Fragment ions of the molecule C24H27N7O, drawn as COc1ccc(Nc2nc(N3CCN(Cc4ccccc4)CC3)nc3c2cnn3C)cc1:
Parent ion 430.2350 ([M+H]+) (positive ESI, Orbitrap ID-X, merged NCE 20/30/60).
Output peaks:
strong (>30%): 297.1459 [C15H17N6O+] 430.2352 [C24H28N7O+]
medium (5-30%): 91.0538 [C7H7+] 254.1030 [C13H12N5O+] 254.1282 255.0986 [C12H11N6O+] 271.1300 [C13H15N6O+] 282.1225 [C14H14N6O+] 283.1300 [C14H15N6O+] 325.1772 [C17H21N6O+]
weak (<5%): 175.0850 [C8H9N5+] 269.1143 [C13H13N6O+] 270.1221 [C13H14N6O+] 281.1147 [C14H13N6O+] 323.1618 [C17H19N6O+] 338.1722 [C17H20N7O+]
